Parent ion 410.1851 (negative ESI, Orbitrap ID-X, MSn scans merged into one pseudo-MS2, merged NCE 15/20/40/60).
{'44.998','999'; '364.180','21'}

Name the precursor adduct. [M+HCOO]-. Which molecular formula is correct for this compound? C19H28ClN3O2. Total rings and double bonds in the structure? 7. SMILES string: CC(C)(O)CN1CCN(C(=O)NC2CC(c3ccc(Cl)cc3)C2)CC1.
